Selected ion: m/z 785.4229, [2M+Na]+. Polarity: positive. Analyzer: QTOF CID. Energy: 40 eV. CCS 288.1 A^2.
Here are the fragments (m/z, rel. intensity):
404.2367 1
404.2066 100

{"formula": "C21H27N5O2", "rdbe": "11"}
